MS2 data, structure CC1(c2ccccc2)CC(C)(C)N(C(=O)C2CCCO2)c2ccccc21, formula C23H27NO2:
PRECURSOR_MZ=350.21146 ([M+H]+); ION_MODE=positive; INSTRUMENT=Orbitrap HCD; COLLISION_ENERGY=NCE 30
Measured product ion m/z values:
71.04908  999 (C4H7O+), 252.17496  592 (C18H22N+), 294.14947  223 (C19H20NO2+),
276.13883  166 (C19H18NO+), 196.11228  164 (C14H14N+), 332.20129  62 (C23H26NO+),
218.11784  52 (C13H16NO2+), 232.13360  50 (C14H18NO2+), 174.12796  45 (C12H16N+),
159.11688  39 (C12H15+), 350.21158  35 (C23H28NO2+), 134.09650  29 (C9H12N+),
214.12295  26 (C14H16NO+), 105.06984  21 (C8H9+)
